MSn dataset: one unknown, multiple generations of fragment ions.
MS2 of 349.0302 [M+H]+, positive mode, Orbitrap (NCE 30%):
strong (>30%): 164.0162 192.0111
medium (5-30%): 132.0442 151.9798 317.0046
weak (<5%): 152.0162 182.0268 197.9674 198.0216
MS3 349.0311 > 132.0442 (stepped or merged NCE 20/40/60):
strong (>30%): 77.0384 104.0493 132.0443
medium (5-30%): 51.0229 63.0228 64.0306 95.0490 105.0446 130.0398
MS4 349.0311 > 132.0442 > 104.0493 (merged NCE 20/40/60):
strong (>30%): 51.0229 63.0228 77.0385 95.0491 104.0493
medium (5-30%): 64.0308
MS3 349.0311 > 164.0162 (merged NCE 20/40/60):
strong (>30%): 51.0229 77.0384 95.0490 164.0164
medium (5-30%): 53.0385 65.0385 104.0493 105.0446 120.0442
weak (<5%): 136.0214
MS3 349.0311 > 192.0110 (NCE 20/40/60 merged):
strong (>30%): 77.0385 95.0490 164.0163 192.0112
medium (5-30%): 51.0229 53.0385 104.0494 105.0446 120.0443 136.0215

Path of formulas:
C15H13N2O4S2+ -(C7H7NO3S)-> C8H6NOS+
C15H13N2O4S2+ -(C6H7NO2S)-> C9H6NO2S+
{"formula": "C15H12N2O4S2", "name": "methyl 3-{[(1,3-benzoxazol-2-ylsulfanyl)acetyl]amino}-2-thiophenecarboxylate", "smiles": "COC(=O)c1sccc1NC(=O)CSc1nc2ccccc2o1"}
